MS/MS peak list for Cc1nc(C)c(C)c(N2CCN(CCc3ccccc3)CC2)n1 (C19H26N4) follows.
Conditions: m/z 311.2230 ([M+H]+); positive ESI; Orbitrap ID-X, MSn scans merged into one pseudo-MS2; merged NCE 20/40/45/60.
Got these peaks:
intense (>30%): m/z 123.0915 [C7H11N2+] / 164.1182 [C9H14N3+] / 311.2232 [C19H27N4+]
moderate (5-30%): m/z 42.0338 [C2H4N+] / 53.0385 [C4H5+] / 80.0493 [C5H6N+] / 105.0697 [C8H9+] / 121.0759 [C7H9N2+] / 137.1072 / 150.1023 [C8H12N3+] / 176.1182 [C10H14N3+] / 205.1448 [C11H17N4+]
faint (<5%): m/z 51.0229 [C4H3+] / 77.0385 [C6H5+] / 82.0650 [C5H8N+] / 108.0681 [C6H8N2+] / 148.0868 [C8H10N3+] / 162.1025 [C9H12N3+] / 163.1103 [C9H13N3+] / 189.1386 [C12H17N2+]
